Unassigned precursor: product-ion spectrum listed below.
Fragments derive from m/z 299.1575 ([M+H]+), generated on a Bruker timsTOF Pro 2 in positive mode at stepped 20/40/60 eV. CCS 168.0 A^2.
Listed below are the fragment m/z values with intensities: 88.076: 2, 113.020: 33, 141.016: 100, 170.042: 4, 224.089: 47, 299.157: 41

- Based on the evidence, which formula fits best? C15H20F2N2O2
- What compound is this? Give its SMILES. NCCCOC1CCN(C(=O)c2ccc(F)c(F)c2)CC1
